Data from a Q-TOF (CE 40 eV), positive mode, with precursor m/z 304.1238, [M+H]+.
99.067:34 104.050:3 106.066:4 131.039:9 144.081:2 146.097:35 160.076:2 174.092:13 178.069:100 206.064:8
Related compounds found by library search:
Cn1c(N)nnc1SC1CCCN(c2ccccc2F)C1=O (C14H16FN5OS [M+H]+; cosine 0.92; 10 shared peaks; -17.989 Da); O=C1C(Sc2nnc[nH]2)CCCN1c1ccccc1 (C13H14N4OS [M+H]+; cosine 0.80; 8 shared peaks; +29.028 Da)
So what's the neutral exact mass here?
303.1154
What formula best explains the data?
C14H17N5OS
Identify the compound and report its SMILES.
c1(SC2CCCN(c3ccccc3)C2=O)nnc(N)n1C
